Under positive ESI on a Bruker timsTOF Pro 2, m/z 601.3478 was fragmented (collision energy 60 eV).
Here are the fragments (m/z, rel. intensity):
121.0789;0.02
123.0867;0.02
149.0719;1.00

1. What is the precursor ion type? [2M+H]+
2. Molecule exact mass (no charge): 300.1699
3. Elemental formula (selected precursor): C30H41N12O2+
4. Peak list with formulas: 149.0719 C8H9N2O+
5. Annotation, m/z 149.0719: C8H9N2O+
6. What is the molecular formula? C15H20N6O
7. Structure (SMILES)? CN(C)c1ccc(C(=O)N2CCCCC2c2nc[nH]n2)cn1
